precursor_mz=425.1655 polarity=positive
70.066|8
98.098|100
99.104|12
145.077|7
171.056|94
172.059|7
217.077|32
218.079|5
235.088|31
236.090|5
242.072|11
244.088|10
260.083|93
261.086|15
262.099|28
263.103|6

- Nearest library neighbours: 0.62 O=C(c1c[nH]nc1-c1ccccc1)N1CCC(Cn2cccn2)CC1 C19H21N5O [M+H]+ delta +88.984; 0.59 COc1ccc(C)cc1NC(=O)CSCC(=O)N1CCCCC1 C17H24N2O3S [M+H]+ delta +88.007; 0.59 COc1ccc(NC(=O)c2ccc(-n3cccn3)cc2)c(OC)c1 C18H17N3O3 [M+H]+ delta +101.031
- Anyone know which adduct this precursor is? [M+H]+
- Which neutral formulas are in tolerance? C22H24N4O3S (+3.1 ppm), C15H27F3O10 (+6.1 ppm), C12H25ClF4N8S (+8.2 ppm); 193 CHNOPSFCl formulas within 10 ppm
- Chemical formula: C22H24N4O3S
- Annotated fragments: 262.099 C16H12N3O+, 260.083 C16H10N3O+, 242.072 C16H8N3+, 171.056 C10H7N2O+, 98.098 C6H12N+
- Index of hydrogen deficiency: 13
- Assigned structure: O=C(Nc1cccc(S(=O)(=O)N2CCCCCC2)c1)c1cnn(-c2ccccc2)c1
- Instrument: Bruker timsTOF Pro 2
- Which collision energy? 40 eV
- CCS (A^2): 204.4
